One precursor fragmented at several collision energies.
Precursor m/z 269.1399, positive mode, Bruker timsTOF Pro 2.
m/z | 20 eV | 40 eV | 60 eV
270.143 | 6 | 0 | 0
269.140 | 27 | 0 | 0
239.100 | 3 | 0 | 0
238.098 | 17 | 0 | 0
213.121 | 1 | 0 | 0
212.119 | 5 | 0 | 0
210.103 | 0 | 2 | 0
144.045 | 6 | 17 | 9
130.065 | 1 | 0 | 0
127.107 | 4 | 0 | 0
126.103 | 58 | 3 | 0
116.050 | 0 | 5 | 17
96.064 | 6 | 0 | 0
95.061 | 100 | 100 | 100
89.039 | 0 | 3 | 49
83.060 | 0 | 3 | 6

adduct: [M+H]+
fragments: 238.098 C14H12N3O+; 144.045 C9H6NO+; 126.103 C6H12N3+; 116.050 C8H6N+; 95.061 C5H7N2+
formula: C15H16N4O
smiles: c1c(C(=O)N(C)Cc2nccn2C)[nH]c2ccccc12
